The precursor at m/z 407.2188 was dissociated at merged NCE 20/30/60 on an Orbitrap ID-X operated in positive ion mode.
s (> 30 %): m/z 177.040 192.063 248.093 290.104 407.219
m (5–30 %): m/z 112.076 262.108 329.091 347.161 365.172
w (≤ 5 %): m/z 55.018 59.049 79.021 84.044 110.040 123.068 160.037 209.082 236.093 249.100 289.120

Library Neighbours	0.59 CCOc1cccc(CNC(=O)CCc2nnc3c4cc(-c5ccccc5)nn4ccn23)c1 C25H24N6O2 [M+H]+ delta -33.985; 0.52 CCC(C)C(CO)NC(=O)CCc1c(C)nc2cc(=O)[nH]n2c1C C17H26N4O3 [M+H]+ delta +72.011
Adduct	[M+H]+
Formula	C22H26N6O2
Fragments	347.161 C19H19N6O+, 290.104 C16H12N5O+, 248.093 C14H10N5+
Smiles	c1cccc(-c2cc3c4nnc(CCC(=O)NCCCOC(C)C)n4ccn3n2)c1
